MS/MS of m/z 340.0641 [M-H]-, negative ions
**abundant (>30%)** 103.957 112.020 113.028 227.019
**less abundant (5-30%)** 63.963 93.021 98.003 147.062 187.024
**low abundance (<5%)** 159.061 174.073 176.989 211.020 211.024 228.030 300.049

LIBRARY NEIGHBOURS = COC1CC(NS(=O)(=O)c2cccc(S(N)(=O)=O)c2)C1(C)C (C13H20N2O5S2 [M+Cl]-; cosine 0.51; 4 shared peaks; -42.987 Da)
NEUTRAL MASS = 341.0709
FORMULA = C13H15F4NO3S
PRECURSOR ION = C13H14F4NO3S-
SMILES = CC(c1ccc(F)cc1)S(=O)(=O)CC(=O)N(C)CC(F)(F)F
NAME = 2-[1-(4-fluorophenyl)ethanesulfonyl]-N-methyl-N-(2,2,2-trifluoroethyl)acetamide
INSTRUMENT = Bruker timsTOF Pro 2
COLLISION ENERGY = 40 eV
CCS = 167.4
